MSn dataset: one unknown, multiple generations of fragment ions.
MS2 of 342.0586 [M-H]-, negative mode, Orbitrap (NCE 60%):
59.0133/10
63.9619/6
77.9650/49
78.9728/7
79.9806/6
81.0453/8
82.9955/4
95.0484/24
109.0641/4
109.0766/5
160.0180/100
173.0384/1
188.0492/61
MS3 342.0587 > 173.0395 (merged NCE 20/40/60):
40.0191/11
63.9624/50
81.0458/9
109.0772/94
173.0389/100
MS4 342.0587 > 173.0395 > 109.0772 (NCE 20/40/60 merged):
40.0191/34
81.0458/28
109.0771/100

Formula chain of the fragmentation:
C13H16N3O4S2- -(C7H7NO2S)-> C6H9N2O2S- -(O2S)-> C6H9N2-
State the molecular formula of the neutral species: C13H17N3O4S2. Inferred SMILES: c1(C(CC(=O)O)NS(=O)(=O)c2cn(CC)c(C)n2)ccsc1.
